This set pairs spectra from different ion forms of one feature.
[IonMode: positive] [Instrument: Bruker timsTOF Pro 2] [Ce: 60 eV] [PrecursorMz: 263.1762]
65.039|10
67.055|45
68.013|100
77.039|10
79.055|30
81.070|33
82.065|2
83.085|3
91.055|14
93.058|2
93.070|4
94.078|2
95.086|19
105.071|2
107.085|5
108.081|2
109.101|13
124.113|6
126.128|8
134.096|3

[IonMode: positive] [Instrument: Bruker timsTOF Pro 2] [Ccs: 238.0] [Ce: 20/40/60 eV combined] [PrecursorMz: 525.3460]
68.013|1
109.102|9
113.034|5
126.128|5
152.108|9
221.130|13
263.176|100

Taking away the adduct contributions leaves 262.1689 from 263.1762 as [M+H]+, 262.1694 from 525.3460 as [2M+H]+.
- Write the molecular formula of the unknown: C15H22N2O2
- Which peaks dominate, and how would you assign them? from the [M+H]+ precursor, 95.086 C7H11+, 81.070 C6H9+, 79.055 C6H7+, 68.013 C3H2NO+, 67.055 C5H7+
- Can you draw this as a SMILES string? CC(C)c1cc(C(=O)N2CC3CCCCC3C2)on1
